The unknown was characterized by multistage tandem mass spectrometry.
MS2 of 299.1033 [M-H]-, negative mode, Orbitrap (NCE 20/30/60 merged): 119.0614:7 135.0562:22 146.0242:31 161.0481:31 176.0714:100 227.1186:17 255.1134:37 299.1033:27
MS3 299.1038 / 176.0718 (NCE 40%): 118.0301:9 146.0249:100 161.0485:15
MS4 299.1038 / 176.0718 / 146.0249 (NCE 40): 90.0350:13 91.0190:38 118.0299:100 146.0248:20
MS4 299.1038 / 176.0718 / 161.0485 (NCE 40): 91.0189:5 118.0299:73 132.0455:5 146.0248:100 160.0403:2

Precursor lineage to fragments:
C16H15N2O4-, minus C6H5NO2 gives C10H10NO2-, minus C2H6 gives C8H4NO2-
C16H15N2O4-, minus C6H5NO2 gives C10H10NO2-, minus CH3 gives C9H7NO2-
Formula	C16H16N2O4
Smiles	COc1cccc(CN(C)C(=O)c2ccc(C(=O)O)cn2)c1
